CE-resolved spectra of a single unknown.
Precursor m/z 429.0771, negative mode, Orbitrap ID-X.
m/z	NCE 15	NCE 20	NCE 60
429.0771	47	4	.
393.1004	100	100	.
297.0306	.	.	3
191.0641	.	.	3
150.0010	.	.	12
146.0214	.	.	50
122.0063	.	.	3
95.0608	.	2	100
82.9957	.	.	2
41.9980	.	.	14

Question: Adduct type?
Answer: [M+Cl]-
Question: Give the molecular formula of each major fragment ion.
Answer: 393.1004 C18H16F3N4OS-, 41.9980 CNO-
Question: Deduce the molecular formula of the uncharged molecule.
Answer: C18H17F3N4OS
Question: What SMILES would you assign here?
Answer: c1cc(C(CNC(=O)c2ccc(C(F)(F)F)nc2)n2nc(C)cc2C)cs1
